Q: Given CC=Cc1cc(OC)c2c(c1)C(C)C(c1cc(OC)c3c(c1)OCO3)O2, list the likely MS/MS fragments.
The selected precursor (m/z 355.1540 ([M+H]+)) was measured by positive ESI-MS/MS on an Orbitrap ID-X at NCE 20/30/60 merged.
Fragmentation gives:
**strong (over 30%)** 188.0834 [C12H12O2+] / 203.1070 [C13H15O2+]
**medium (5 to 30%)** 128.0618 [C10H8+] / 133.0647 [C9H9O+] / 143.0855 [C11H11+] / 145.0647 [C10H9O+] / 165.0548 [C9H9O3+] / 171.0807 [C12H11O+] / 176.0471 [C10H8O3+] / 179.0706 [C10H11O3+] / 191.0705 [C11H11O3+] / 355.1542 [C21H23O5+]
